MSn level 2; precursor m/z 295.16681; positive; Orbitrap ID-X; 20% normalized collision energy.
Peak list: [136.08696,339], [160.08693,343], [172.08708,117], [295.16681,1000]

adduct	[M+H]+
formula	C16H18N6
smiles	Cc1cc(NCc2nnc(-c3ccccc3)n2C)nc(C)n1
